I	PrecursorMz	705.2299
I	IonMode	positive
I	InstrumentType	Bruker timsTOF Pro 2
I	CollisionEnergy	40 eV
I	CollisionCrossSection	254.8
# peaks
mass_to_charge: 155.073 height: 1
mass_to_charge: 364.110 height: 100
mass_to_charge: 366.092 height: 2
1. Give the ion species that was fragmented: [2M+Na]+
2. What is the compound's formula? C18H19N3O2S
